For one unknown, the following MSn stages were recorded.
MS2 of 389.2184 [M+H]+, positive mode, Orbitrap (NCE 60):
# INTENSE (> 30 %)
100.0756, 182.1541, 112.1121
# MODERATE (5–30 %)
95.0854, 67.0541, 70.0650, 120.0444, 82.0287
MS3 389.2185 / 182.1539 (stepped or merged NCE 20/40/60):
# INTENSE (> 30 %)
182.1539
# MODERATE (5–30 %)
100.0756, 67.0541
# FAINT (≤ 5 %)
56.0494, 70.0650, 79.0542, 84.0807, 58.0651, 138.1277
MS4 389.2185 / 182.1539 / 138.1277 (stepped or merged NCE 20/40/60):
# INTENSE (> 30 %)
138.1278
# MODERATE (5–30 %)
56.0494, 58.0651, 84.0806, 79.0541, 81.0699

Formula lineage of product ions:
C20H29N4O4+, minus C9H9N3O3 gives C11H20NO+, minus C2H4O gives C9H16N+
Formula	C20H28N4O4
Smiles	O=C(CCc1nc(-c2ccco2)no1)N1CCC(CCN2CCOCC2)CC1
Name	3-[3-(furan-2-yl)-1,2,4-oxadiazol-5-yl]-1-{4-[2-(morpholin-4-yl)ethyl]piperidin-1-yl}propan-1-one
